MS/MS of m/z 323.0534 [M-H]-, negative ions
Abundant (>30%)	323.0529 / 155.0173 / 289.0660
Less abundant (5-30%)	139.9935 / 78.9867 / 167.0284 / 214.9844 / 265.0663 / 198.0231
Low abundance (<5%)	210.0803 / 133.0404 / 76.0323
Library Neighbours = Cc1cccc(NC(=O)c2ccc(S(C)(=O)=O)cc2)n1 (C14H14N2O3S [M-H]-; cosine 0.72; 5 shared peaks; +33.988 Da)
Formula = C14H16N2O3S2
Fragments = 198.0231 C8H8NO3S-, 167.0284 C7H7N2OS-, 155.0173 C7H7O2S-, 139.9935 C6H4O2S-, 78.9867 CH3O2S-
Groups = amide; sulfone; benzene ring; thiazole
Smiles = Cc1nc(C(C)NC(=O)c2ccc(S(C)(=O)=O)cc2)cs1
Instrument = Bruker timsTOF Pro 2
Collision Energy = stepped 20/40/60 eV
Ccs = 182.0
